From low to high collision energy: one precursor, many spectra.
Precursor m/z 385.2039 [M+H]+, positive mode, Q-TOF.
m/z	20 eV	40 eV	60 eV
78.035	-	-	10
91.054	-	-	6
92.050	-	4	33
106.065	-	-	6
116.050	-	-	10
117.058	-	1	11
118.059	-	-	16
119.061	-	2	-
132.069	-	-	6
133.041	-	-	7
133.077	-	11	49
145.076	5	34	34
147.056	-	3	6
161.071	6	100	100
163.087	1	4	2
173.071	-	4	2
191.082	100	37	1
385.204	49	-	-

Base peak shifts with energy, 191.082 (C10H11N2O2+) first, then 161.071 (C9H9N2O+) at the top of the ramp.
FRAGMENTS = 191.082 C10H11N2O2+; 161.071 C9H9N2O+; 145.076 C9H9N2+; 92.050 C6H6N+
FORMULA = C21H25FN4O2
SMILES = N1(c2ccccc2F)CCN(C(=O)c2cccnc2N2CCOCC2)C(C)C1
